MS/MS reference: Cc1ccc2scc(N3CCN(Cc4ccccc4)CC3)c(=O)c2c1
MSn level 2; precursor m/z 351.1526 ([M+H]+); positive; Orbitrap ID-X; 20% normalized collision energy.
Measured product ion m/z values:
> 30 %: 351.1516; 161.1070
5–30 %: 187.1227; 175.1228
≤ 5 %: 218.0632; 260.0974; 201.0366; 177.0367; 91.0542
